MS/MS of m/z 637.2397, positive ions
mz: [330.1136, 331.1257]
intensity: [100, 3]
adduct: [2M+Na]+
formula: C14H15F2N5O
precursor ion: C28H30F4N10NaO2+
instrument: Bruker timsTOF Pro 2
collision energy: 20 eV
ccs: 233.4
